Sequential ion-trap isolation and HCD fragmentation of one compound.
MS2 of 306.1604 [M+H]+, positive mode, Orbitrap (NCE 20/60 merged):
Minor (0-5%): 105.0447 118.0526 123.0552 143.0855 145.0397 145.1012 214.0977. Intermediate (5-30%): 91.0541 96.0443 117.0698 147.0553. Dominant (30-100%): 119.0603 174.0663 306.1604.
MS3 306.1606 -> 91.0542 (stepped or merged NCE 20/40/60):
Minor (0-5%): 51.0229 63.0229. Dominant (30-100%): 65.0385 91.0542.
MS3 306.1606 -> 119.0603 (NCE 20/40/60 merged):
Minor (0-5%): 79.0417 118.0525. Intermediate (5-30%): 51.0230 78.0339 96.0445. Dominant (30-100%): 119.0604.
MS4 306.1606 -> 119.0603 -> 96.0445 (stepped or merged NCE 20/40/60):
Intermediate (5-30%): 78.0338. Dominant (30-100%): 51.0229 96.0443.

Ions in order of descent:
C19H20N3O+ -(C12H13N3O)-> C7H7+
C19H20N3O+ -(C12H13NO)-> C7H7N2+
Q: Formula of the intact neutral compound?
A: C19H19N3O
Q: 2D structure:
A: O=C(c1cnc2ccccn12)N1CCC(Cc2ccccc2)C1
